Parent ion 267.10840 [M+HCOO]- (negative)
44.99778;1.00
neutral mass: 222.1103
candidate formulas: C9H18O6 (-0.6 ppm), C5H15ClN8 (-2.8 ppm), C10H22OS2 (-4.5 ppm); 4 CHNOPSFCl formulas within 5 ppm
formula: C9H18O6
class: Organic oxygen compounds > Organooxygen compounds > Carbohydrates and carbohydrate conjugates
smiles: CC(C)OC1OC(CO)C(O)C(O)C1O
name: Isopropyl beta-d-glucopyranoside
instrument: Orbitrap ID-X
collision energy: 60% (normalized)
